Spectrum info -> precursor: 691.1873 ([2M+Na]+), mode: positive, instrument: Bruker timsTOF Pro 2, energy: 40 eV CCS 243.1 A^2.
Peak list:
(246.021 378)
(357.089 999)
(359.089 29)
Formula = C16H18N2O4S
